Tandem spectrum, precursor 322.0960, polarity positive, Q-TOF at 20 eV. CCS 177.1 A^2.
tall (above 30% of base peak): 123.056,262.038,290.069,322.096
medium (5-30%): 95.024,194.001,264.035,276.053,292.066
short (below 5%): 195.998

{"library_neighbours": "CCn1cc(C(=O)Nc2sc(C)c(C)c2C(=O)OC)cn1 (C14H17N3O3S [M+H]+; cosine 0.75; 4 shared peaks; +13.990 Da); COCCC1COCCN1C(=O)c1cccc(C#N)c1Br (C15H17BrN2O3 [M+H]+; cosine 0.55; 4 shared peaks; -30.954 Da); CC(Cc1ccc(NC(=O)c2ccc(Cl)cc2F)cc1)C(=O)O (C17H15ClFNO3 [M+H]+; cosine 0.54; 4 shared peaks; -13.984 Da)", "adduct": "[M+H]+", "formula": "C15H16ClN3O3", "groups": "ester; amide; methoxy; benzene ring; pyrazole; aryl chloride", "smiles": "CCn1nccc1C(=O)Nc1c(C)cc(Cl)cc1C(=O)OC"}
